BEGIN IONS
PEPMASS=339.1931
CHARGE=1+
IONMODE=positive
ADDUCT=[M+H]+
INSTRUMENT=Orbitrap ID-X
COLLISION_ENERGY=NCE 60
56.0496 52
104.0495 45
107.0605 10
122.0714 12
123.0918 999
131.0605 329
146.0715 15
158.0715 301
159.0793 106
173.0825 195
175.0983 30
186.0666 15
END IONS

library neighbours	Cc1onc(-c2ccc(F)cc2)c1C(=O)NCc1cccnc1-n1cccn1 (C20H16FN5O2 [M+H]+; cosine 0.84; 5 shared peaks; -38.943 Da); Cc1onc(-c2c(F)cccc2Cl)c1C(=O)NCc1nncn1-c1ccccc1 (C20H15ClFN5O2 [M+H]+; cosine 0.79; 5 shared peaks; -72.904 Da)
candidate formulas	C20H25F3O (+0.2 ppm), C18H22N6O (+0.9 ppm), C17H32ClFOS (+3.5 ppm); 20 CHNOPSFCl formulas within 5 ppm
formula	C18H22N6O
smiles	C(NC(=O)CCc1c(C)nn(C)c1C)c1ccc(-n2ccnc2)nc1
